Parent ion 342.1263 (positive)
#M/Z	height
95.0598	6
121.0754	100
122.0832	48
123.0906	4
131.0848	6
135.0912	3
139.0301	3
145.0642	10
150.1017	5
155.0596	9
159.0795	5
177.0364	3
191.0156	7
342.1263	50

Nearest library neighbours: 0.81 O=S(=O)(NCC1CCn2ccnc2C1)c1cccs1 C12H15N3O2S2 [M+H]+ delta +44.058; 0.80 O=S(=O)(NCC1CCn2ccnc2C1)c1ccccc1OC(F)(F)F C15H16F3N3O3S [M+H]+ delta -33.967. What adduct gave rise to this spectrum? [M+H]+. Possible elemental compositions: C10H15N9O5 (-1.7 ppm), C11H22ClFN5O2P (+1.9 ppm), C18H19N3O2S (-2.3 ppm), C12H18F3N3O5 (-2.4 ppm), C12H24ClN3O4S (+4.2 ppm); 36 CHNOPSFCl formulas within 5 ppm. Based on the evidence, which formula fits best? C18H19N3O2S. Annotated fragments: 191.0156 C10H7O2S+, 150.1017 C8H12N3+, 122.0832 C7H10N2+, 121.0754 C7H9N2+, 95.0598 C5H7N2+. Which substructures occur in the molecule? sulfonamide; benzene ring; pyrazole. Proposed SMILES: Cc1cnn(CC2CN(S(=O)(=O)c3cccc4ccccc34)C2)c1. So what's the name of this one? 4-methyl-1-{[1-(naphthalene-1-sulfonyl)azetidin-3-yl]methyl}-1H-pyrazole. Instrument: Orbitrap ID-X. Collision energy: NCE 45%.
